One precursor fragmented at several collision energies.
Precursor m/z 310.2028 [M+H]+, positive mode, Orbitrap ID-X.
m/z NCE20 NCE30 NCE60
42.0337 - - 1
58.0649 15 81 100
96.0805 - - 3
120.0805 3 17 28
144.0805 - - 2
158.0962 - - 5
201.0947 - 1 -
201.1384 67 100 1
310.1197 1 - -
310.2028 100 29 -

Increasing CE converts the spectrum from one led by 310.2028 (C18H24N5+) to one led by 58.0649 (C3H8N+).
Main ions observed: 201.1384 C13H17N2+; 120.0805 C8H10N+; 58.0649 C3H8N+. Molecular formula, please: C18H23N5. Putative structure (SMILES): c1ccc(N2CC3CN(Cc4nnc5n4CCC5)CC3C2)cc1.
